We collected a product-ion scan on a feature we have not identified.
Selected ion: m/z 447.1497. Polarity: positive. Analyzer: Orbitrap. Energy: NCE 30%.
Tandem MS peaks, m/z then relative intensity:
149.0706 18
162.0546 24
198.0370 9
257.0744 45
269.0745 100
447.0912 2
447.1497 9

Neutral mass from [M+H]+: 447.1497 - 1.0073 = 446.1424 Da.
Of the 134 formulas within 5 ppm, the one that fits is C24H22N4O3S (+2.6 ppm, RDBE 16).
Taking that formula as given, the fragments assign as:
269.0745 C15H13N2OS+, loss of C9H10N2O2
257.0744 C14H13N2OS+, loss of C10H10N2O2
198.0370 C12H8NS+, loss of C12H15N3O3
162.0546 C9H8NO2+, loss of C15H15N3OS
149.0706 C8H9N2O+, loss of C16H14N2O2S
Substructure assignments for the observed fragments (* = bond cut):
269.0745 *Cc1ccc2c(c1)Sc1ncccc1C(=O)N2CC
257.0744 *c1ccc2c(c1)Sc1ncccc1C(=O)N2CC
162.0546 *C(=O)c1ccc(NC(C)=O)cc1
Compound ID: 4-ACETAMIDO-N-[(6-ETHYL-5-OXO-5,6-DIHYDROPYRIDO[2,3-B][1,5]BENZOTHIAZEPIN-9-YL)METHYL]BENZAMIDE; molecular formula C24H22N4O3S; SMILES CCN1C(=O)c2cccnc2Sc2cc(CNC(=O)c3ccc(NC(C)=O)cc3)ccc21
